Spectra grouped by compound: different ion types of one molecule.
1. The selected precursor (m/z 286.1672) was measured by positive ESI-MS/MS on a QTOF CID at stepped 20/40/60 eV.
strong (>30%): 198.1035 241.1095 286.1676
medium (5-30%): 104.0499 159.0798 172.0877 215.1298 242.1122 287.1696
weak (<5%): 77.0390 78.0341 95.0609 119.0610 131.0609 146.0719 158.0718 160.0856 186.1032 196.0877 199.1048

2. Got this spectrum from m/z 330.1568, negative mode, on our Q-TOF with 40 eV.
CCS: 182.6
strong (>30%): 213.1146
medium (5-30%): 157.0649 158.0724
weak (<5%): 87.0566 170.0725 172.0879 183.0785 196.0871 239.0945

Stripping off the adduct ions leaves 285.1599 from 286.1672 as [M+H]+, 285.1586 from 330.1568 as [M+HCOO]-.
1. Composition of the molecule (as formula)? C15H19N5O
2. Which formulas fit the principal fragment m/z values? from the [M+H]+ precursor, 241.1095 C13H13N4O+; 215.1298 C12H15N4+; 198.1035 C12H12N3+; 172.0877 C10H10N3+; 146.0719 C8H8N3+
3. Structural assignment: CCNC(=O)NC1CCc2nnc(-c3ccccc3)n2C1
